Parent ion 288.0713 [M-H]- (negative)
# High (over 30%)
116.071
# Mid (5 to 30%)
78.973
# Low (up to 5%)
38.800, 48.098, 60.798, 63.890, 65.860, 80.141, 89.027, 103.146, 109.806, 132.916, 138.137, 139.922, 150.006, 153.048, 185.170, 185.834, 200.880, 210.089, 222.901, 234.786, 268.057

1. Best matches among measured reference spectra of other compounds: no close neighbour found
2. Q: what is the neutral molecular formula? C12H16FNO4S
3. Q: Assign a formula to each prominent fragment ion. 116.071 C5H10NO2-; 78.973 HNO2S-
4. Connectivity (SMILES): CC(C)C(NS(=O)(=O)Cc1ccc(F)cc1)C(=O)O
5. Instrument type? Bruker timsTOF Pro 2
6. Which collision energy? 60 eV
7. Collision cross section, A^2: 160.1
